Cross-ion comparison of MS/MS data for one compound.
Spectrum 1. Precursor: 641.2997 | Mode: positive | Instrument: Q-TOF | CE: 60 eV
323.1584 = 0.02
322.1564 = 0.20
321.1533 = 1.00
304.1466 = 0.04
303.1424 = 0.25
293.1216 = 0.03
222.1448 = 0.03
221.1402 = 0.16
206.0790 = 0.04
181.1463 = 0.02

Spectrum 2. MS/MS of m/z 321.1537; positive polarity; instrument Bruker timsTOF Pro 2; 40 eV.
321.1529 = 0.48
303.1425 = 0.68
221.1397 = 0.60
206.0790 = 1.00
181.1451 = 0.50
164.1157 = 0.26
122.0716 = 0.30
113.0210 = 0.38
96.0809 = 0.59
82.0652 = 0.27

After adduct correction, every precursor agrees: 320.1462 from 641.2997 as [2M+H]+; 320.1464 from 321.1537 as [M+H]+.
FORMULA	C13H19F3N4O2
FRAGMENTS	from the [M+H]+ precursor, 303.1425 C13H18F3N4O+; 221.1397 C11H17N4O+; 206.0790 C9H11F3NO+; 181.1451 C9H17N4+; 96.0809 C6H10N+
SMILES	CCn1cnnc1C1CCN(C(=O)COCC(F)(F)F)CC1
